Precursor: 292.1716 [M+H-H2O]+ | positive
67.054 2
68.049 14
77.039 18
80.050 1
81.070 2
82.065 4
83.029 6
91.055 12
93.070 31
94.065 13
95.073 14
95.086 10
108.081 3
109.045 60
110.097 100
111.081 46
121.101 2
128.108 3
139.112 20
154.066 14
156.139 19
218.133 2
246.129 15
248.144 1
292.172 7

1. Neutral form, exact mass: 309.1740
2. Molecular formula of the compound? C17H24FNO3
3. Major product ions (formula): 139.112 C9H15O+, 111.081 C7H11O+, 110.097 C7H12N+, 109.045 C7H6F+, 93.070 C7H9+
4. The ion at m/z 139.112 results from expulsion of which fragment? C8H8FNO
5. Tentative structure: CCOC1CC(O)(CNC(=O)Cc2cccc(F)c2)C1(C)C
6. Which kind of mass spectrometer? Bruker timsTOF Pro 2
7. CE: stepped 20/40/60 eV
8. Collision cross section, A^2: 167.1
